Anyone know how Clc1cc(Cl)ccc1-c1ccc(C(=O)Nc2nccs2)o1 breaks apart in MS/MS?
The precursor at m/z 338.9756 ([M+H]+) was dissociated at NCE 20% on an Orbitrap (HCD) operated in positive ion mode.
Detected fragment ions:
+++, > 30 %: m/z 238.966 [C11H5Cl2O2+] / 338.976 [C14H9Cl2N2O2S+]
++, 5–30 %: m/z 178.067 / 212.987 [C10H7Cl2O+] / 320.965 [C14H7Cl2N2OS+]
